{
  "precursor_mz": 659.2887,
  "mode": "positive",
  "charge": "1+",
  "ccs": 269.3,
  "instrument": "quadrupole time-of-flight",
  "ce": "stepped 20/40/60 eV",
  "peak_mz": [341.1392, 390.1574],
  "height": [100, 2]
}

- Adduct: [2M+Na]+
- Give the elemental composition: C16H19FN4O2
